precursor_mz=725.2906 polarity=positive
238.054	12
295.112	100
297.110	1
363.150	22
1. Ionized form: [2M+H]+
2. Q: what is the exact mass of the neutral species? 362.1413
3. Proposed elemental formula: C17H22N4O3S
4. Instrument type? Bruker timsTOF Pro 2
5. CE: 60 eV
6. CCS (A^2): 249.7
